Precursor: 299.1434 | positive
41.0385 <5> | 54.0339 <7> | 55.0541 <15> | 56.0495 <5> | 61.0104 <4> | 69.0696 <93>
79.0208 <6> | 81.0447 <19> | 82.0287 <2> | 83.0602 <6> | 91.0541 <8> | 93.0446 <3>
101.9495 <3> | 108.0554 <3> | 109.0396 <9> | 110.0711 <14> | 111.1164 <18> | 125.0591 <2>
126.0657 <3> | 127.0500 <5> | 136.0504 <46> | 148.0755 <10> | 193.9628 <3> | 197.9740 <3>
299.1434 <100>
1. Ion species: [M+H]+
2. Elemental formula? C14H22N2O3S
3. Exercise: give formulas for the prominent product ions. 148.0755 C9H10NO+; 111.1164 C8H15+; 109.0396 C5H5N2O+; 83.0602 C4H7N2+; 81.0447 C4H5N2+; 79.0208 C2H7OS+; 69.0696 C5H9+; 55.0541 C4H7+
4. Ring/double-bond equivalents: 5
5. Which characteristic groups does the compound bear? sulfone
6. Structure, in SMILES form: CC1CC(C)CC(c2nc(C3(S(C)(=O)=O)CC3)no2)C1
7. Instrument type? Orbitrap ID-X, MSn scans merged into one pseudo-MS2
8. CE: merged NCE 20/40/45/60
